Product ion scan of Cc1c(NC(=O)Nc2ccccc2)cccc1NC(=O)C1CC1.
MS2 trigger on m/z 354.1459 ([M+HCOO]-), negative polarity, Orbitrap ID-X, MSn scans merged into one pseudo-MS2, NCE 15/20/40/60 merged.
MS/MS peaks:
308.1395 42 C18H18N3O2-
215.0822 50 C12H11N2O2-
197.0717 9 C12H9N2O-
189.1030 100 C11H13N2O-
171.0925 35 C11H11N2-
147.0562 23 C8H7N2O-
130.0536 3 C8H6N2-
121.0770 20 C7H9N2-
92.0504 35 C6H6N-
41.9984 7 CNO-
